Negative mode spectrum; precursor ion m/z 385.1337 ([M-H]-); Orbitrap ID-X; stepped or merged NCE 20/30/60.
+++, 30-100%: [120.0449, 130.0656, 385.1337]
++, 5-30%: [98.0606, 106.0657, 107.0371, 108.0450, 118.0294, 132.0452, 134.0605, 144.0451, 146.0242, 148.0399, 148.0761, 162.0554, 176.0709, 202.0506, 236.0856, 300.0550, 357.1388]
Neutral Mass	386.1413
Precursor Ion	C19H21N4O3S-
Fragments	357.1388 C18H21N4O2S-; 130.0656 C9H8N-; 120.0449 C7H6NO-
Neutral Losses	CO (carbon monoxide) to 357.1388
Formula	C19H22N4O3S
Rdbe	11
Groups	amide, lactam, benzene ring, piperidine, thiazole
Smiles	CC1Oc2ccccc2N(CC(=O)NC2CCN(c3nccs3)CC2)C1=O
